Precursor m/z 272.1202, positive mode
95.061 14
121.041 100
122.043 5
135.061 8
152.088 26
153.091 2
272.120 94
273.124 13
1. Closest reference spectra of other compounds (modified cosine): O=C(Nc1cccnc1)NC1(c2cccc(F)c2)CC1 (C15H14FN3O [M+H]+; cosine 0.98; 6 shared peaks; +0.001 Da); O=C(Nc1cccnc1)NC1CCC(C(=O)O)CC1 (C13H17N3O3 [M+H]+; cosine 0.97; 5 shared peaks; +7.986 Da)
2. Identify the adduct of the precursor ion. [M+H]+
3. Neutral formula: C15H14FN3O
4. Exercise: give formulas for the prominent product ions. 152.088 C9H11FN+, 135.061 C9H8F+, 121.041 C6H5N2O+
5. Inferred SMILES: O=C(Nc1cccnc1)NC1(c2ccccc2F)CC1
6. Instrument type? Bruker timsTOF Pro 2
7. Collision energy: 20 eV
8. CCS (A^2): 163.7
